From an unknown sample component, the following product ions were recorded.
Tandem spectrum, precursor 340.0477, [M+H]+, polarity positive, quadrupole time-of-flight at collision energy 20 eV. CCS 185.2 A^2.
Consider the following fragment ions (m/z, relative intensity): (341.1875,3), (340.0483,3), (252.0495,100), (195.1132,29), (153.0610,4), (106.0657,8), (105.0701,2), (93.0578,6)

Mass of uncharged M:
339.0399
Give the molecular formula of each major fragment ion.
252.0495 C12H11FNO2S+, 153.0610 C8H11NS+, 93.0578 C6H7N+
Anyone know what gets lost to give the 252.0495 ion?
C3H4OS
From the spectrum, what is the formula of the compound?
C15H14FNO3S2
Hydrogen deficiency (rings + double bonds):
9
Please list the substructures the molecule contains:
amide, sulfone, thioether, benzene ring, aryl fluoride
Annotated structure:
c1(NC(=O)CSC)ccc(S(=O)(=O)c2ccc(F)cc2)cc1
